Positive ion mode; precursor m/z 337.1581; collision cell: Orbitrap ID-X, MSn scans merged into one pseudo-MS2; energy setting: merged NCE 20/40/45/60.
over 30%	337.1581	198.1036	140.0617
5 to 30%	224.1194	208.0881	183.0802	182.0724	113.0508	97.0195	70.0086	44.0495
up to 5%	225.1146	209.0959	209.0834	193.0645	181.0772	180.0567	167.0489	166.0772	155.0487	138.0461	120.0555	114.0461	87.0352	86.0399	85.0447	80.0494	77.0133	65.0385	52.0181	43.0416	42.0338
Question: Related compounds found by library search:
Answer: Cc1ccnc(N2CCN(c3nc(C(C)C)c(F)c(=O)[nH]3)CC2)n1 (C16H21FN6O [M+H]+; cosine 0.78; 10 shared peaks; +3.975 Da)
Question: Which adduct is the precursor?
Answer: [M+H]+
Question: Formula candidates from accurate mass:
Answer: C15H18F2N6O (-0.6 ppm), C16H26ClFO4 (+1.4 ppm), C25H20O (-1.8 ppm), C12H25ClN6OS (+2.7 ppm); 24 CHNOPSFCl formulas within 5 ppm
Question: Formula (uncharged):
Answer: C15H18F2N6O
Question: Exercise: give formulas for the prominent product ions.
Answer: 224.1194 C11H15FN3O+; 198.1036 C9H13FN3O+; 182.0724 C8H9FN3O+; 140.0617 C6H7FN3+; 113.0508 C5H6FN2+
Question: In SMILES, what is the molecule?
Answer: CC(C)c1nc(N2CCN(c3ncncc3F)CC2)[nH]c(=O)c1F
